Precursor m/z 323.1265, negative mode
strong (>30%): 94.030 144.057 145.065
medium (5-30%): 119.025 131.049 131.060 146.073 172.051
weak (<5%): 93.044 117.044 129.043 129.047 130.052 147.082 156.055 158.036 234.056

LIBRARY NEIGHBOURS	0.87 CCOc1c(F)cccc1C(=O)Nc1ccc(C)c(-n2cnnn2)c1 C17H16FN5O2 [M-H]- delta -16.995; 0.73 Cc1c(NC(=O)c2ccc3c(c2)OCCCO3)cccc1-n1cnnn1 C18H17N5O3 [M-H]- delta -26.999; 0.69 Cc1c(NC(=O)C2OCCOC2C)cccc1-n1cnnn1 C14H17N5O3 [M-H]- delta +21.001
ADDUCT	[M-H]-
CANDIDATE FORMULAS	C16H16N6O2 (+0.9 ppm), C16H24N2OS2 (+2.4 ppm), C18H25ClOS (+7.1 ppm), C11H22FN4O4P (-7.7 ppm), C16H18F6 (+7.7 ppm); 50 CHNOPSFCl formulas within 10 ppm
FORMULA	C16H16N6O2
FRAGMENTS	144.057 C8H6N3-; 119.025 C6H3N2O-; 94.030 C5H4NO-
RDBE	12
SMILES	CCOc1ncccc1C(=O)Nc1cccc(-n2cnnn2)c1C
INSTRUMENT	Bruker timsTOF Pro 2
COLLISION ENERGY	60 eV
CCS	179.8
